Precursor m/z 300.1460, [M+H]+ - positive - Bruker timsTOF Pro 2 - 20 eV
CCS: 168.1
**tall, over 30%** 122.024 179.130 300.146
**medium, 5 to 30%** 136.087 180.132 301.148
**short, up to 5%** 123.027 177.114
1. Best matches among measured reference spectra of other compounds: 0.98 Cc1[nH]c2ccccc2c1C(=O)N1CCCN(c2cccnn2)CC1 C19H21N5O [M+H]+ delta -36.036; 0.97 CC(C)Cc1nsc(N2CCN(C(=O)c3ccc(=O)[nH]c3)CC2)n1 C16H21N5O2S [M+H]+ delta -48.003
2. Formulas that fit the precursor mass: C15H17N5O2 (+1.7 ppm), C9H19F2N5O4 (-6.0 ppm), C11H23ClFN3O3 (-8.3 ppm), C8H22FN7S2 (+8.4 ppm), C9H22ClN5O4 (+9.0 ppm); 26 CHNOPSFCl formulas within 10 ppm
3. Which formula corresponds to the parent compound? C15H17N5O2
4. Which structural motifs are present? amide, pyridine, piperazine, pyrimidine
5. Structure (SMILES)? C1CN(c2nccc(C)n2)CCN1C(=O)c1ccc(=O)[nH]c1
6. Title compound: 5-[4-(4-methylpyrimidin-2-yl)piperazine-1-carbonyl]-1,2-dihydropyridin-2-one
